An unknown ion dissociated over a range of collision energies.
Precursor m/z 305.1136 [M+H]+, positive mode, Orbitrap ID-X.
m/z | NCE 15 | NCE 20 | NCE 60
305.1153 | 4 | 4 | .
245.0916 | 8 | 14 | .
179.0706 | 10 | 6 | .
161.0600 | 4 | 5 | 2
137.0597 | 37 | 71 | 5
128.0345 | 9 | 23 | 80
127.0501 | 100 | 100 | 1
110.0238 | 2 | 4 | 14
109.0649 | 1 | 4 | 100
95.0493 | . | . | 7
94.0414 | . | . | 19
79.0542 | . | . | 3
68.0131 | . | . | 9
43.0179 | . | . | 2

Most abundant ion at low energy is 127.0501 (C5H7N2O2+); at high energy it is 109.0649 (C7H9O+).
{"fragments": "245.0916 C13H13N2O3+, 179.0706 C10H11O3+, 137.0597 C8H9O2+, 127.0501 C5H7N2O2+, 110.0238 C5H4NO2+, 109.0649 C7H9O+, 94.0414 C6H6O+", "formula": "C15H16N2O5", "smiles": "COc1cccc(C(CC(=O)O)NC(=O)c2ncoc2C)c1"}
